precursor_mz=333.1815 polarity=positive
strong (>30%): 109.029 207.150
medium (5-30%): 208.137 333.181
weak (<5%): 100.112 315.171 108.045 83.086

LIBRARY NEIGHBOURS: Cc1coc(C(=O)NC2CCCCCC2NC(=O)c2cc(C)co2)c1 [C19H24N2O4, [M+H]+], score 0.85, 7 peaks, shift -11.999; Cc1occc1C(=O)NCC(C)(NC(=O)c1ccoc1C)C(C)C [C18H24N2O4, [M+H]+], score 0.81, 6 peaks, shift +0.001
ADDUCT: [M+H]+
CANDIDATE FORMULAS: C18H24N2O4 (+1.9 ppm), C12H26F2N2O6 (-5.0 ppm), C19H25FN2S (+5.9 ppm); 35 CHNOPSFCl formulas within 10 ppm
FORMULA: C18H24N2O4
FRAGMENTS: 207.150 C12H19N2O+, 109.029 C6H5O2+, 100.112 C6H14N+
SMILES: Cc1occc1C(=O)NCC(CC(C)C)NC(=O)c1ccoc1C
INSTRUMENT: Bruker timsTOF Pro 2
COLLISION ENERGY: 20/40/60 eV combined
CCS: 182.5
